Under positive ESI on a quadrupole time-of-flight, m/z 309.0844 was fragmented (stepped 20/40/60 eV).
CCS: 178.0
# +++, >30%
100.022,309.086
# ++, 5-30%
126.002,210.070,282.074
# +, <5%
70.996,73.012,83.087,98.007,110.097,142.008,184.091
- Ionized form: [M+H]+
- Which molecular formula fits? C13H16N4OS2
- Tentative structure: Cc1ncsc1C(=O)Nc1nnc(CC2CCCC2)s1
- Assigned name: N-[5-(cyclopentylmethyl)-1,3,4-thiadiazol-2-yl]-4-methyl-1,3-thiazole-5-carboxamide
